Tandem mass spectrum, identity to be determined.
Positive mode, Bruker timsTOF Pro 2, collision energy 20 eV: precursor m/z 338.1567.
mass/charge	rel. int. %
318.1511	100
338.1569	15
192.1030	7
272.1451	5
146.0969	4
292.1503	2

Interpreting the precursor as [M+H]+ gives M = 338.1567 - 1.0073, i.e. 337.1494 Da.
Elemental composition C18H21F2NO3 (+1.4 ppm, RDBE 8), picked from 40 formulas within 10 ppm.
My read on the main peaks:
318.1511 C18H21FNO3+, loss of hydrogen fluoride (FH)
272.1451 C17H19FNO+, loss of CH3FO2
146.0969 C10H12N+, loss of C8H10F2O3
The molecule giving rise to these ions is O=C(C1CCC(F)(F)CC1)N1CCC(C(=O)O)(c2ccccc2)C1 (C18H21F2NO3).
